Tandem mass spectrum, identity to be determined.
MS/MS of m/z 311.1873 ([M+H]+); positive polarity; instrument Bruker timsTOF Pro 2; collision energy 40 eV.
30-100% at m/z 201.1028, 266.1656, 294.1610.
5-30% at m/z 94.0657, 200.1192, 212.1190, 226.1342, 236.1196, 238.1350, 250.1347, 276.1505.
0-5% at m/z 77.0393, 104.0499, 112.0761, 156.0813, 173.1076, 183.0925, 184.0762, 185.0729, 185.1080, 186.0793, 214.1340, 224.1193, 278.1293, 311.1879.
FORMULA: C18H22N4O
NAME: 1-(5-ethyl-6-phenylpyridazin-3-yl)piperidine-3-carboxamide
SMILES: CCc1cc(N2CCCC(C(N)=O)C2)nnc1-c1ccccc1
